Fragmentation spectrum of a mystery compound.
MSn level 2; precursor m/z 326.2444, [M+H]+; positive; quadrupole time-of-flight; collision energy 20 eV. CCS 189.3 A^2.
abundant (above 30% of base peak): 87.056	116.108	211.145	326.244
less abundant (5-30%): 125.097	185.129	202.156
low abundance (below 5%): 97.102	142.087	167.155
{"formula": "C17H31N3O3", "smiles": "CC1(C)CN(C(=O)NCCNC(=O)CC2CCCCC2)CCO1", "name": "2-cyclohexyl-N-{2-[(2,2-dimethylmorpholine-4-carbonyl)amino]ethyl}acetamide"}
